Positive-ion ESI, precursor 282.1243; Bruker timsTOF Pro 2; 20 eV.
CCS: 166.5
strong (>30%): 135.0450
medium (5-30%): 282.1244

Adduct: [M+H]+
Neutral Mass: 281.1164
Formula: C16H15N3O2
Rdbe: 11
Groups: methoxy; benzene ring; pyridine
Smiles: CCc1cccnc1-c1noc(-c2ccc(OC)cc2)n1
